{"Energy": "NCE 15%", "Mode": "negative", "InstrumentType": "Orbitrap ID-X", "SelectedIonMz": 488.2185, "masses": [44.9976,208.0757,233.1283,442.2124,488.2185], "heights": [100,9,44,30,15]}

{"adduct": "[M+HCOO]-", "formula": "C27H29N3O3", "fragments": "442.2124 C27H28N3O3-", "smiles": "N1(c2ccc(OCC)cc2)CC(CNC(=O)NC(c2ccccc2)c2ccccc2)CC1=O"}
